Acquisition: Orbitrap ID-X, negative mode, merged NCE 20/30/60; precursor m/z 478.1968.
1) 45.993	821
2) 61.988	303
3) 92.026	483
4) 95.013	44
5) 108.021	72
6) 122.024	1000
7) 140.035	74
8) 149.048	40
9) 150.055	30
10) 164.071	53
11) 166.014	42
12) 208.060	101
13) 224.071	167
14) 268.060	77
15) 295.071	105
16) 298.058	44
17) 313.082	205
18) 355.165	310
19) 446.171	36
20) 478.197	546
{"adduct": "[M-H]-", "candidate_formulas": "C20H30N7O5P (-1.1 ppm), C26H29N3O6 (-3.3 ppm), C18H38FNO8S2 (+3.7 ppm), C25H29F4N3S (+4.7 ppm); 113 CHNOPSFCl formulas within 5 ppm", "formula": "C26H29N3O6", "precursor_ion": "C26H28N3O6-", "fragments": "355.165 C20H23N2O4-, 313.082 C16H13N2O5-, 295.071 C16H11N2O4-, 268.060 C15H10NO4-, 224.071 C14H10NO2-, 208.060 C10H10NO4-, 122.024 C6H4NO2-, 45.993 NO2-", "smiles": "COC(=O)C1=C(C)NC(C)=C(C(=O)OCCN(C)Cc2ccccc2)C1c1cccc([N+](=O)[O-])c1", "name": "Nicardipine"}
